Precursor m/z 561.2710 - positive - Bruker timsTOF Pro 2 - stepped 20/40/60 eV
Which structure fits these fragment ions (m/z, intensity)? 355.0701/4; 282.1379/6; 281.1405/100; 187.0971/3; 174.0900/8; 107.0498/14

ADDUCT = [2M+H]+
NEUTRAL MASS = 280.1324
FORMULA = C16H16N4O
GROUPS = phenol; aniline nitrogen; benzene ring
SMILES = Cc1nc(-c2cccc(NCc3cccc(O)c3)c2)n[nH]1
